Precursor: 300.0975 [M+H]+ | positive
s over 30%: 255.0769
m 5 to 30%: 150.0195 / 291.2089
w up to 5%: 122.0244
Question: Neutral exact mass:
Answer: 299.0906
Question: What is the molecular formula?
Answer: C15H13N3O4
Question: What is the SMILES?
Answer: NC(=O)C(NC(=O)c1ccnc(C(=O)O)c1)c1ccccc1
Question: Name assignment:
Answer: 4-{[carbamoyl(phenyl)methyl]carbamoyl}pyridine-2-carboxylic acid
Question: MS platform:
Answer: Bruker timsTOF Pro 2
Question: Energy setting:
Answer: 20 eV
Question: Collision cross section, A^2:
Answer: 169.7
